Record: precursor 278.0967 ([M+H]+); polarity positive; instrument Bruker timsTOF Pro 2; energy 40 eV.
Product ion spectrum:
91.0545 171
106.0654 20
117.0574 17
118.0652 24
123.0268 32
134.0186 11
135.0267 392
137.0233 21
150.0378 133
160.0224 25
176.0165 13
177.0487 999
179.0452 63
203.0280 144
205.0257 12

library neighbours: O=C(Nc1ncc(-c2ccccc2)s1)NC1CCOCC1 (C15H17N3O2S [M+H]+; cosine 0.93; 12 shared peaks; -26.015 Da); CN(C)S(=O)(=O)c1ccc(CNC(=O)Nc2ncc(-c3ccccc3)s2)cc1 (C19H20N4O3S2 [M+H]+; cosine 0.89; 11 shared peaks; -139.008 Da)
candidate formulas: C10H13F6NO (-2.6 ppm), C13H15N3O2S (+3.3 ppm), C12H17ClFNO3 (+4.8 ppm), C7H18Cl2FN5O (+7.9 ppm), C14H16NO3P (+9.5 ppm); 32 CHNOPSFCl formulas within 10 ppm
formula: C13H15N3O2S
smiles: n1cc(-c2ccccc2)sc1NC(=O)NC(C)CO
